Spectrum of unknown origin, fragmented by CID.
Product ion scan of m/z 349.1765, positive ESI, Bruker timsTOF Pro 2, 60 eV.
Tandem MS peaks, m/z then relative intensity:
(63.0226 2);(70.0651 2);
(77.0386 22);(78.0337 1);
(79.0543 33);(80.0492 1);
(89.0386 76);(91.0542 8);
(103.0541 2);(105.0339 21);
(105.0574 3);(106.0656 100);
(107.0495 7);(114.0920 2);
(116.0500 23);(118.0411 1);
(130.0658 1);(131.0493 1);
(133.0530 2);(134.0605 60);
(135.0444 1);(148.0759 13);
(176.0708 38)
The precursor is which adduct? [M+H]+. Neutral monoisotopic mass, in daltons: 348.1685. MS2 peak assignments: 134.0605 C8H8NO+, 106.0656 C7H8N+, 89.0386 C7H5+. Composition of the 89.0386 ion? C7H5+. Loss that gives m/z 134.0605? C10H17NO4. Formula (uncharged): C18H24N2O5. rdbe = 8. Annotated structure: CC(=O)NCc1ccc(C(=O)N(CCC(=O)O)CC2CCCO2)cc1.
